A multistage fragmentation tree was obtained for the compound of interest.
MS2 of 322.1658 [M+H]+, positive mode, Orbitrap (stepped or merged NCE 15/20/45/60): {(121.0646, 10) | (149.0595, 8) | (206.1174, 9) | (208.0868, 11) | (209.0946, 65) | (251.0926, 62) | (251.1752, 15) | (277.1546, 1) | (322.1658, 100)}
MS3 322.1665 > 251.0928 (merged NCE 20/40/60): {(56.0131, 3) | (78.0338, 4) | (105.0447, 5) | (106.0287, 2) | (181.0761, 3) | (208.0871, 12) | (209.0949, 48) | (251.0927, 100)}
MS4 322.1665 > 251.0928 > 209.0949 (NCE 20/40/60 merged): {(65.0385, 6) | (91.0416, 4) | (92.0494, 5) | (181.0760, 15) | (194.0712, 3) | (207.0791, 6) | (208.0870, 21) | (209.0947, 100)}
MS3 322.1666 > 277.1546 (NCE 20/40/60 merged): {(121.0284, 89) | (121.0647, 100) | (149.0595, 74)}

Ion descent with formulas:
C18H20N5O+ -(C4H9N)-> C14H11N4O+ -(CNO)-> C13H11N3+
Question: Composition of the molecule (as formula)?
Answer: C18H19N5O
Question: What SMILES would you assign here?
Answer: O=C(NCc1ccc(-n2cnc3ccccc32)nc1)NC1CCC1
Question: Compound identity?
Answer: 1-{[6-(1H-1,3-benzodiazol-1-yl)pyridin-3-yl]methyl}-3-cyclobutylurea
